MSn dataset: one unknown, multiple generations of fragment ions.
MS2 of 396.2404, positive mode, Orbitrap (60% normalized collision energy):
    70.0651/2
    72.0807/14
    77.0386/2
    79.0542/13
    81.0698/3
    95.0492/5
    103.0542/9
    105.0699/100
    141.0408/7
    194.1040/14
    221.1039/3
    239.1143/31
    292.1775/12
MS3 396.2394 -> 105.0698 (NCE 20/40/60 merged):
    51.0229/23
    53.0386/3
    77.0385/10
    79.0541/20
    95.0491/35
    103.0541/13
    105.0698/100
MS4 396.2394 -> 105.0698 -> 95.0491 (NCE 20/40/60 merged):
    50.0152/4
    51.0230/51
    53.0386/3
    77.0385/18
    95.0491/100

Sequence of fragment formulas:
C22H30N5O2+ -(C14H21N5O2)-> C8H9+
1. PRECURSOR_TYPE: [M+H]+
2. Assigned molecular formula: C22H29N5O2
3. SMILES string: O=C(c1nnc(N2CCC3(CCOC3)C2)n1CCc1ccccc1)N1CCCC1
